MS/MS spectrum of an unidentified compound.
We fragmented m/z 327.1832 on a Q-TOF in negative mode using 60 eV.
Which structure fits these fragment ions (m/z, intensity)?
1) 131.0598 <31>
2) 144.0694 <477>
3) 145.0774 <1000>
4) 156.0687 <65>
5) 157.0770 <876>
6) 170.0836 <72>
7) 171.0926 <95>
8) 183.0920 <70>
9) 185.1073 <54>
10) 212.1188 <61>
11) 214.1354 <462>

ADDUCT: [M-H]-
NEUTRAL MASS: 328.1899
FORMULA: C18H24N4O2
GROUPS: urea, benzene ring, piperidine, morpholine, imidazole
SMILES: Cc1ccc2[nH]c(C3CCCN(C(=O)N4CCOCC4)C3)nc2c1
